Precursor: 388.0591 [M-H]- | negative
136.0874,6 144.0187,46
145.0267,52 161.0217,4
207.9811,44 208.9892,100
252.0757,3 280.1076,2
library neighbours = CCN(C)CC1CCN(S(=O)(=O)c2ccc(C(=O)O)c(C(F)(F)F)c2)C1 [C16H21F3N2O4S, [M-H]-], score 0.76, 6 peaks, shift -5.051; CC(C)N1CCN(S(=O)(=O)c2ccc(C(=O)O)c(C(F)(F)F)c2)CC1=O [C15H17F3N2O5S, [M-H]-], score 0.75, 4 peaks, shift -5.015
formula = C15H14F3N3O4S
precursor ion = C15H13F3N3O4S-
smiles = O=C(O)c1ccc(S(=O)(=O)Nc2cc3n(n2)CCCC3)cc1C(F)(F)F
name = 4-({4H,5H,6H,7H-pyrazolo[1,5-a]pyridin-2-yl}sulfamoyl)-2-(trifluoromethyl)benzoic acid
instrument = Bruker timsTOF Pro 2
collision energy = 40 eV
ccs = 172.9
